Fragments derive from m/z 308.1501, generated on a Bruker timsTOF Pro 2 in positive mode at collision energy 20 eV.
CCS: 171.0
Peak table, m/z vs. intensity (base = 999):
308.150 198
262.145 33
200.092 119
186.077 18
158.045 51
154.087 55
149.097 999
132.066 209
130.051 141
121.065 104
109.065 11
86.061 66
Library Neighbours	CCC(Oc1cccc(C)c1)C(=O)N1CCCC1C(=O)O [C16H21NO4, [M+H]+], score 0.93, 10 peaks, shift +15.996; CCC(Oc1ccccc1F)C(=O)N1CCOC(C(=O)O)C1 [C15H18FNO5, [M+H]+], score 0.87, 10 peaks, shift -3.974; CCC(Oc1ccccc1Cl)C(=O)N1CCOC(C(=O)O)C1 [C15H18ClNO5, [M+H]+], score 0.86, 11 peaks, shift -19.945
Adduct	[M+H]+
Formula	C16H21NO5
Fragments	200.092 C9H14NO4+; 158.045 C6H8NO4+; 154.087 C8H12NO2+; 149.097 C10H13O+; 132.066 C5H10NO3+; 130.051 C5H8NO3+; 121.065 C8H9O+; 86.061 C4H8NO+
Smiles	CCC(Oc1cccc(C)c1)C(=O)N1CCOC(C(=O)O)C1
Name	4-[2-(3-methylphenoxy)butanoyl]morpholine-2-carboxylic acid
